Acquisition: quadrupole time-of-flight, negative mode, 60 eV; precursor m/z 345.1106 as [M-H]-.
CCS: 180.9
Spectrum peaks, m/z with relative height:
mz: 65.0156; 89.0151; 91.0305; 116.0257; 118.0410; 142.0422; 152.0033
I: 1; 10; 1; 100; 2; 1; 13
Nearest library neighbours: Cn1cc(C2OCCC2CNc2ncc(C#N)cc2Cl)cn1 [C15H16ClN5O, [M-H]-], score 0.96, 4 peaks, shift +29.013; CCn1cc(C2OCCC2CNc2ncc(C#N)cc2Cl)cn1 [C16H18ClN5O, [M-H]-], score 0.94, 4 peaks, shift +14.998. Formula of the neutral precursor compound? C15H18ClF3N4. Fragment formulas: 152.0033 C6H3ClN3-, 116.0257 C6H2N3-, 89.0151 C5HN2-. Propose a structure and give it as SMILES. N#Cc1cnc(NCCC2CCN(CC(F)(F)F)CC2)c(Cl)c1.
